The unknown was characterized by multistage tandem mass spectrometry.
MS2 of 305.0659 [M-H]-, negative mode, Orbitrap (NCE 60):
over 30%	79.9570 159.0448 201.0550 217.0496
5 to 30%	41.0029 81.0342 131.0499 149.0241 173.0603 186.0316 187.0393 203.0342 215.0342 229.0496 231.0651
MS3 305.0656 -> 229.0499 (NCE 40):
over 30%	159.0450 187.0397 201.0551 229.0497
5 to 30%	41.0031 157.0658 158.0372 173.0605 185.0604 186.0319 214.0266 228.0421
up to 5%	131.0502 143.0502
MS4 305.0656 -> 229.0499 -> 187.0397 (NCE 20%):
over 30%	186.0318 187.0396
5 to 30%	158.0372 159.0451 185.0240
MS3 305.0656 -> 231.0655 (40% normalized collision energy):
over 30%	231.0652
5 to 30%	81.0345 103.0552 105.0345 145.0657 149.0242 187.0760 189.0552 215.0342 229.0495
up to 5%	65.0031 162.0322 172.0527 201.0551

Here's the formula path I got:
C15H13O7- -(C2H4O3)-> C13H9O4- -(C2H2O)-> C11H7O3-
C15H13O7- -(C2H2O3)-> C13H11O4-
Suggest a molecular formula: C15H14O7. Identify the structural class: Isocoumarins and derivatives. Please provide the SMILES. COC(C=Cc1c(O)cc2cc(C)oc(=O)c2c1O)C(=O)O. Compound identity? 4-(6,8-Dihydroxy-3-methyl-1-oxo-1H-isochromen-7-yl)-2-methoxybut-3-enoic acid.
